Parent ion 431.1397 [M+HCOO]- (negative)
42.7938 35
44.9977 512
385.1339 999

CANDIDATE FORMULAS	C19H22N4O3S (+0.6 ppm), C17H24F2N4S2 (+1.2 ppm), C14H23ClN8OS (+2.8 ppm); 57 CHNOPSFCl formulas within 5 ppm
FORMULA	C19H22N4O3S
NEUTRAL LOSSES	CH2O2 (formic acid from the adduct) to 385.1339
GROUPS	amide; lactam; benzene ring; piperidine; thiazole
SMILES	C1(=O)C(C)Oc2ccccc2N1CC(=O)NC1CCN(c2nccs2)CC1
INSTRUMENT	Orbitrap ID-X
COLLISION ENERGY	NCE 15
